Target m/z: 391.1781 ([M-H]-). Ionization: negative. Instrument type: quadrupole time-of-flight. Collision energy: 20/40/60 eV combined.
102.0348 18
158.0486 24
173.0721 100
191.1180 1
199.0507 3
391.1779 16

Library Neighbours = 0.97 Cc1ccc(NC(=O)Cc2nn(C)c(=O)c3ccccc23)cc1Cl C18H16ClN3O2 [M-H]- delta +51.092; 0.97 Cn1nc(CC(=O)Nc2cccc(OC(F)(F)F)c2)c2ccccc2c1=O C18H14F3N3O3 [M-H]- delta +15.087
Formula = C22H24N4O3
Fragments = 199.0507 C11H7N2O2-; 173.0721 C10H9N2O-; 158.0486 C9H6N2O-; 102.0348 C7H4N-
Smiles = O=c1c2ccccc2c(CC(=O)Nc2ccc(C(=O)N(CC)CC)cc2)nn1C
